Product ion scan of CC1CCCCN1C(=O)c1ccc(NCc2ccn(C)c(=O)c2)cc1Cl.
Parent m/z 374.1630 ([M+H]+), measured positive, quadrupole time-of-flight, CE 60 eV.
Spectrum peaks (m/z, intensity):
n	Product m/z	abundance
1	94.0657	100.0
2	110.0604	7.6
3	122.0604	30.3
4	123.0682	21.2
5	154.0057	28.1
6	211.0866	11.0
7	247.0637	8.5
8	275.0586	39.5
CCS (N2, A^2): 181.0
